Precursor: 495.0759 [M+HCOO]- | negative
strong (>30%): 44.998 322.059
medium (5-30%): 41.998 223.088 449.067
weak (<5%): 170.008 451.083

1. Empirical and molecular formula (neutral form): C20H14F4N4O2S
2. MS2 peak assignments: 41.998 CNO-
3. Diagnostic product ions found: 41.998 = cyanate
4. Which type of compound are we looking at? Azolidines / Imidazolidines
5. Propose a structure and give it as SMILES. CC1(C)C(=O)N(c2ccc(C#N)c(C(F)(F)F)c2)C(=S)N1c1ccc(C(N)=O)c(F)c1
6. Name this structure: N-desmethyl enzalutamide
7. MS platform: Orbitrap ID-X
8. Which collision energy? NCE 20
